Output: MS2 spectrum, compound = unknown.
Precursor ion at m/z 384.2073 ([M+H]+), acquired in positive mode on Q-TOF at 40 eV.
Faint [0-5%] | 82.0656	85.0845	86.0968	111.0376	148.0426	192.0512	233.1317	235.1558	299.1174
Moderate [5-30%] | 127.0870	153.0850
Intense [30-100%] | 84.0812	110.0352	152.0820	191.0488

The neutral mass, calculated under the [M+H]+ assumption, is 384.2073 - 1.0073 = 383.2000 Da.
Taking C17H29N5O3S from the 51 candidates at 10 ppm (+2.4 ppm error, RDBE 6).
Key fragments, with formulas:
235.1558 C12H19N4O+, loss of C5H11NO2S
191.0488 C6H11N2O3S+, loss of C11H19N3
152.0820 C7H10N3O+, loss of C10H20N2O2S
127.0870 C6H11N2O+, loss of C11H19N3O2S
110.0352 C4H4N3O+, loss of C13H26N2O2S
86.0968 C5H12N+, loss of C12H18N4O3S
84.0812 C5H10N+, loss of C12H20N4O3S; tetrahydropyridinium (piperidine type)
These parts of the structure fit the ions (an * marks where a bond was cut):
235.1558 *C1CCCN(C(=O)Nc2cnn(CCC)c2)C1
152.0820 *C(=O)Nc1cnn(CCC)c1
127.0870 *NC(=O)N1CCCC(*)C1
110.0352 *C(=O)Nc1cnn(*)c1
Annotated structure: 3-(cyclopentylsulfamoyl)-N-(1-propyl-1H-pyrazol-4-yl)piperidine-1-carboxamide (C17H29N5O3S), CCCn1cc(NC(=O)N2CCCC(S(=O)(=O)NC3CCCC3)C2)cn1
